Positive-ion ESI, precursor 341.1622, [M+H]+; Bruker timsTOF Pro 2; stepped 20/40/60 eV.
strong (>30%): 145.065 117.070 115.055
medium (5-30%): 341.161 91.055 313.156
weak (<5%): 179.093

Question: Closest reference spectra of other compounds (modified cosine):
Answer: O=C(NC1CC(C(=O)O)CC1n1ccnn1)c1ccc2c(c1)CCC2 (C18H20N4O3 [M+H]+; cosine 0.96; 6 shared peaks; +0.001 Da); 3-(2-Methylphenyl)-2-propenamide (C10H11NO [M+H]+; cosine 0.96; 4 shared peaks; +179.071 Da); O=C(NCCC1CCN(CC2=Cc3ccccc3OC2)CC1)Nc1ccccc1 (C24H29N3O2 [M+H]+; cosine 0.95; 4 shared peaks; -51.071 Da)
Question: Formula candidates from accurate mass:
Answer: C12H26Cl2N6O (+1.2 ppm), C17H25ClN2O3 (-1.3 ppm), C18H20N4O3 (+4.1 ppm), C15H24N4O3S (-5.8 ppm), C13H21ClN8O (+6.6 ppm); 48 CHNOPSFCl formulas within 10 ppm
Question: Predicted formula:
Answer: C18H20N4O3
Question: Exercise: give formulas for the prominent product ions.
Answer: 179.093 C8H11N4O+, 145.065 C10H9O+, 117.070 C9H9+, 115.055 C9H7+, 91.055 C7H7+
Question: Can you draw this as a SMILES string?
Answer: O=C(NC1CC(C(=O)O)CC1n1ccnn1)c1cccc2c1CCC2
